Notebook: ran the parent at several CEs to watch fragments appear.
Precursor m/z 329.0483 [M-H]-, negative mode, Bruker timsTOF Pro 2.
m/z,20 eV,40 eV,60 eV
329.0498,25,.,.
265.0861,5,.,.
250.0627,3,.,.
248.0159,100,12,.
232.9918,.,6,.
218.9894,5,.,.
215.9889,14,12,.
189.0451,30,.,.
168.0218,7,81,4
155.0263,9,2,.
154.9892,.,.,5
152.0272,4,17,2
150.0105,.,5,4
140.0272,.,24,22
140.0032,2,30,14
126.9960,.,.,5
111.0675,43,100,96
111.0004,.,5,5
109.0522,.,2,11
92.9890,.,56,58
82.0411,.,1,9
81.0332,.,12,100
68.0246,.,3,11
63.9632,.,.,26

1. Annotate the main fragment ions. 248.0159 C9H11ClNO3S-; 215.9889 C8H7ClNO2S-; 189.0451 C5H9N4O2S-; 111.0675 C4H7N4-; 109.0522 C4H5N4-; 92.9890 CH3NO2S-; 68.0246 C2H2N3-; 63.9632 O2S-
2. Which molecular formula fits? C12H15ClN4O3S
3. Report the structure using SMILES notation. COc1ccc(Cl)cc1CS(=O)(=O)N(C)Cc1nnc[nH]1
